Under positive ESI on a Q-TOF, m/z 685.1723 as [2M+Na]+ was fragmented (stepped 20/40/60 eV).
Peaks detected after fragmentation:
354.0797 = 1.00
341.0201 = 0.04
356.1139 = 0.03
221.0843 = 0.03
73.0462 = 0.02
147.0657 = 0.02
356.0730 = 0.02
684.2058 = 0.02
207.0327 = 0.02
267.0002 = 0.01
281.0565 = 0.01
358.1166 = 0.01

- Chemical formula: C15H14FN5OS
- Assigned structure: Cc1ccc(F)cc1NC(=O)C(C)Sc1ncnc2[nH]cnc12
